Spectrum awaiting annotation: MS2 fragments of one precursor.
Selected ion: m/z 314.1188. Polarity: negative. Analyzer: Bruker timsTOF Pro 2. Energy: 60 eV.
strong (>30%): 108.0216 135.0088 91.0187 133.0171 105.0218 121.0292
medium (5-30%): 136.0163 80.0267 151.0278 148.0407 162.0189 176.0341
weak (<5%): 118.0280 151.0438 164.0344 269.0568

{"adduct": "[M-H]-", "formula": "C18H18FNO3", "smiles": "COc1ccc(C(=O)N2CCC(c3cccc(F)c3)C2)c(O)c1"}
